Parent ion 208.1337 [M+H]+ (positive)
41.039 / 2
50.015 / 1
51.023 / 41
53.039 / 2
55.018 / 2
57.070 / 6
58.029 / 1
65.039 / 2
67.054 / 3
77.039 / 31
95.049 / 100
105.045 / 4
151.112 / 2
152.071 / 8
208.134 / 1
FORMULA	C12H17NO2
SMILES	CCC(C)c1ccccc1OC(=O)NC
NAME	Fenobucarb
INSTRUMENT	Orbitrap ID-X, MSn scans merged into one pseudo-MS2
COLLISION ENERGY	stepped or merged NCE 15/20/40/60
